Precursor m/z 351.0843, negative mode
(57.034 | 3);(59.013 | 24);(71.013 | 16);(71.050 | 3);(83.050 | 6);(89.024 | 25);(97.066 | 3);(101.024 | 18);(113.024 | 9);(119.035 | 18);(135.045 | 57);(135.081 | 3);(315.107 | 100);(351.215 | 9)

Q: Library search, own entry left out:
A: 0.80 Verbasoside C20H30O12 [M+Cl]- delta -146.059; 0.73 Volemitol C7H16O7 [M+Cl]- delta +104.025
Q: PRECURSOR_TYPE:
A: [M+Cl]-
Q: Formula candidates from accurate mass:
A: C14H20O8 (-2.9 ppm), C10H22ClFN4O2S (+4.1 ppm), C12H19F3O6 (+4.8 ppm); 27 CHNOPSFCl formulas within 5 ppm
Q: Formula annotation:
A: C14H20O8
Q: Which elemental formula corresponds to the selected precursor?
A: C14H20ClO8-
Q: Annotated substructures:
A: phenol; alcohol; glycoside; benzene ring
Q: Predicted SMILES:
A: OCC1OC(OCCc2ccc(O)c(O)c2)C(O)C(O)C1O
Q: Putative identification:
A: dopaol beta-D-glucoside
Q: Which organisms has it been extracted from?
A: Sargentodoxa cuneata, Marchantia polymorpha and 5 more
Q: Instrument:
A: Orbitrap ID-X
Q: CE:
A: 30% (normalized)
